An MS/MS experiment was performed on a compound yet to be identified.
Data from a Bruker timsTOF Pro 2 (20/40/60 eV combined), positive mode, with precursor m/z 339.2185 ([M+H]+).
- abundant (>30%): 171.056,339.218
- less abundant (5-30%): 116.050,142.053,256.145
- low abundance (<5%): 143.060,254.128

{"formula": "C20H26N4O", "smiles": "O=C(c1ccn(-c2ccccc2)n1)N1CCC(N2CCCCC2)CC1"}
